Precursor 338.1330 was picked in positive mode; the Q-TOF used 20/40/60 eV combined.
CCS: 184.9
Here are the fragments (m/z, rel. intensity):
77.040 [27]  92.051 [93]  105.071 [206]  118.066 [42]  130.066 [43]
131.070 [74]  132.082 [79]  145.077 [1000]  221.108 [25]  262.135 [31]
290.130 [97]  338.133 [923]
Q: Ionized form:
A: [M+H]+
Q: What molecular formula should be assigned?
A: C19H19N3OS
Q: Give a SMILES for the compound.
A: c1ccc2c(c1)CN(C(=O)Cn1c(CSC)nc3ccccc31)C2
